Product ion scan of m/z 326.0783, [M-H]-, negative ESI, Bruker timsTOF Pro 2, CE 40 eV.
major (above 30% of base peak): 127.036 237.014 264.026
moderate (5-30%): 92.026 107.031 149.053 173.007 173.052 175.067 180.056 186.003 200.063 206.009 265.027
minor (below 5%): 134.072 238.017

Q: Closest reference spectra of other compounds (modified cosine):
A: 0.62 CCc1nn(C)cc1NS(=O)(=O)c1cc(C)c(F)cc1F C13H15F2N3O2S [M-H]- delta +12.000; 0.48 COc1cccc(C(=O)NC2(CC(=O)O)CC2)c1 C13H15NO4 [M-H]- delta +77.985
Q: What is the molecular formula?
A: C14H15F2N3O2S
Q: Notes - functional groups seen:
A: sulfonamide, benzene ring, imidazole, aryl fluoride
Q: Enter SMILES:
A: Cc1cc(S(=O)(=O)NC2CC(C)n3ccnc32)c(F)cc1F
